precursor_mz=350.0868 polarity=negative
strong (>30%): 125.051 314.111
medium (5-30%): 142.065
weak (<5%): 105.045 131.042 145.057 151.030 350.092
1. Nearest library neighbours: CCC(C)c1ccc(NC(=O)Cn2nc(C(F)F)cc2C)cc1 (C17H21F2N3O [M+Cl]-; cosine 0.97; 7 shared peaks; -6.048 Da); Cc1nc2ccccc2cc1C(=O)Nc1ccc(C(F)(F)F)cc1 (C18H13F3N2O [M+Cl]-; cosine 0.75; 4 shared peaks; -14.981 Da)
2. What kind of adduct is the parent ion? [M+Cl]-
3. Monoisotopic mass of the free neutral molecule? 315.1183
4. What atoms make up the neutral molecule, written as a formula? C17H15F2N3O
5. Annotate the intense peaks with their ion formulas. 145.057 C6H7F2N2-; 142.065 C10H8N-; 125.051 C6H6FN2-
6. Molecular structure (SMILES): Cc1cc(C(F)F)nn1CC(=O)Nc1cccc2ccccc12
7. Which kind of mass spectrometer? Orbitrap ID-X
8. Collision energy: stepped or merged NCE 15/20/60
